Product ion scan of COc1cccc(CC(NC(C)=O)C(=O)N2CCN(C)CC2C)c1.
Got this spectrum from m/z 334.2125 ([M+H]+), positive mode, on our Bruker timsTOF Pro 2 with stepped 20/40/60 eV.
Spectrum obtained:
s (> 30 %): 115.1233 [C6H15N2+] / 150.0921 [C9H12NO+]. m (5–30 %): 334.2130 [C18H28N3O3+] / 118.0654 [C8H8N+] / 192.1024 [C11H14NO2+] / 178.0868 [C10H12NO2+] / 160.0764 [C10H10NO+] / 161.0604 [C10H9O2+] / 133.0653 [C9H9O+] / 220.0976 [C12H14NO3+] / 121.0652 [C8H9O+] / 72.0809 [C4H10N+] / 135.0683 [C8H9NO+] / 123.0809 [C8H11O+]. w (≤ 5 %): 91.0543 [C7H7+] / 98.0967 [C6H12N+] / 113.1078 [C6H13N2+] / 108.0572 / 174.0919 [C11H12NO+] / 202.0871 [C12H12NO2+].
Collision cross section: 177.2
